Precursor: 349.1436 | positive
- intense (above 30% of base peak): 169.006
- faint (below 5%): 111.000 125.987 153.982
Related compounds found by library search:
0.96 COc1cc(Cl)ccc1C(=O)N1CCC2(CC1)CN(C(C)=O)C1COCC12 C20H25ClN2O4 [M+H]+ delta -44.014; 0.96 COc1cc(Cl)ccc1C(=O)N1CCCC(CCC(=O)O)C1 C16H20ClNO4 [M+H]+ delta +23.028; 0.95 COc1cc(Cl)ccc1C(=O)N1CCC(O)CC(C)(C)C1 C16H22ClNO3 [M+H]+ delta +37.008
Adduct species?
[M+H]+
Formula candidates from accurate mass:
C10H20F4N6OS (+2.2 ppm), C17H21ClN4O2 (+2.9 ppm), C15H25FN2O2S2 (+6.2 ppm), C14H25ClN4O2S (-6.8 ppm); 82 CHNOPSFCl formulas within 10 ppm
Formula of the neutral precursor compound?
C17H21ClN4O2
Annotated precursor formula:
C17H22ClN4O2+
Give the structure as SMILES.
CCn1cnnc1C1CCN(C(=O)c2ccc(Cl)cc2OC)CC1
Which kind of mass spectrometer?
Bruker timsTOF Pro 2
CE:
40 eV
CCS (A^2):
180.7
